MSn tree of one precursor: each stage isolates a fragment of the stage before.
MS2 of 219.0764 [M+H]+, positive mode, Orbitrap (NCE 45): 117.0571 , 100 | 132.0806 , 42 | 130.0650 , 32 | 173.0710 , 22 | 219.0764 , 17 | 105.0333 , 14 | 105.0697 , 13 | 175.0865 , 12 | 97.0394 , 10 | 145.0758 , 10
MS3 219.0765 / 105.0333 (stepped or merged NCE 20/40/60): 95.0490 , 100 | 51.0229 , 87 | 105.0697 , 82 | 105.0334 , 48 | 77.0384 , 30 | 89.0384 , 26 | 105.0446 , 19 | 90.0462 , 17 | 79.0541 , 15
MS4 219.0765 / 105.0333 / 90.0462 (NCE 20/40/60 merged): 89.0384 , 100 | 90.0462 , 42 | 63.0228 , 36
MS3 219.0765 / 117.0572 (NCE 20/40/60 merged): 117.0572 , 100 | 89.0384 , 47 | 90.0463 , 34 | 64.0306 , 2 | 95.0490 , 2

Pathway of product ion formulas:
C11H11N2O3+, minus C4H6N2O2 gives C7H5O+
Molecular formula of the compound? C11H10N2O3
Annotated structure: Cc1c[nH]c(=O)n1-c1ccc(C(=O)O)cc1
